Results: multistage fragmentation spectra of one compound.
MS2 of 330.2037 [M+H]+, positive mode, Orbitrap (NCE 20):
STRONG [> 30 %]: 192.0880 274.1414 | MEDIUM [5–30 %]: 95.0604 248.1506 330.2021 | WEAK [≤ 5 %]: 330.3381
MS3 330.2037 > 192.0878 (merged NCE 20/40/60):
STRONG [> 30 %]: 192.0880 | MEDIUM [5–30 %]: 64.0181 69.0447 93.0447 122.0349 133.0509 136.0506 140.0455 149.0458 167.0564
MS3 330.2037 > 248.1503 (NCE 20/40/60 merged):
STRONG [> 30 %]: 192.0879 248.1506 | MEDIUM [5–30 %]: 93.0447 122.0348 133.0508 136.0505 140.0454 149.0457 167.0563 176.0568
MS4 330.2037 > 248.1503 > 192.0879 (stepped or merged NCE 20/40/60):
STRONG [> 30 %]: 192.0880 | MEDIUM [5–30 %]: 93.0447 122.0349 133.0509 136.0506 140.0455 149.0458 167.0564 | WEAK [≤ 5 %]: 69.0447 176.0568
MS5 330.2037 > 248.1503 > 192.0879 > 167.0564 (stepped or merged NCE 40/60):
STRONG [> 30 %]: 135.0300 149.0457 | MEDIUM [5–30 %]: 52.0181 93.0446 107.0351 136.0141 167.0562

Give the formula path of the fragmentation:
C16H24N7O+ -(C8H14N2)-> C8H10N5O+
C16H24N7O+ -(C4H6N2)-> C12H18N5O+ -(C4H8)-> C8H10N5O+
Candidate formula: C16H23N7O
Which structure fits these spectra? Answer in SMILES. COc1nc(N(C)Cc2cnn(C)c2)nc2c1cnn2C(C)(C)C
